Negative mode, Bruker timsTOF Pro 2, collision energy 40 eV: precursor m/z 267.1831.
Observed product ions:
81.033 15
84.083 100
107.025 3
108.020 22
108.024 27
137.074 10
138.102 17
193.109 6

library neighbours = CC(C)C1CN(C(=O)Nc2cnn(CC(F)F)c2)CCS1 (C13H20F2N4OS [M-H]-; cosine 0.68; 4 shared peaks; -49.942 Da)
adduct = [M-H]-
neutral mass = 268.1899
formula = C13H24N4O2
groups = alcohol, urea, pyrazole
smiles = CC(C)Cn1cc(NC(=O)N(CCO)C(C)C)cn1
